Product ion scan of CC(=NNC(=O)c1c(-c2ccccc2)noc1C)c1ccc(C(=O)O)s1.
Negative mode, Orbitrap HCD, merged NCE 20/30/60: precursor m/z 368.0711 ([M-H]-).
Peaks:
Mz 368.0690, intensity 10
Mz 324.0791, intensity 81
Mz 266.0918, intensity 3
Mz 201.0655, intensity 9
Mz 200.0577, intensity 10
Mz 158.0599, intensity 2
Mz 139.0325, intensity 4
Mz 124.0216, intensity 32
Mz 109.0109, intensity 3
Mz 90.0340, intensity 2
Mz 83.0130, intensity 2
Mz 82.9952, intensity 2
Mz 80.9796, intensity 2
Mz 56.9798, intensity 100
Mz 41.9979, intensity 25
